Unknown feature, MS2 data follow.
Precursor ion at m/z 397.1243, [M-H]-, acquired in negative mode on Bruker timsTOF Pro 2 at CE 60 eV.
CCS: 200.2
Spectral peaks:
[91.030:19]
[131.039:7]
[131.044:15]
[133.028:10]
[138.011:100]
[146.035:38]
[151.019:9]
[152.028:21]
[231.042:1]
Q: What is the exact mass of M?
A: 398.1321
Q: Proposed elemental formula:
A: C18H21ClF2N4O2
Q: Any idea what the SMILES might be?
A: Cn1ncc(C(=O)NCC(c2ccccc2Cl)N2CCOCC2)c1C(F)F
Q: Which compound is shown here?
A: N-[2-(2-chlorophenyl)-2-(morpholin-4-yl)ethyl]-5-(difluoromethyl)-1-methyl-1H-pyrazole-4-carboxamide
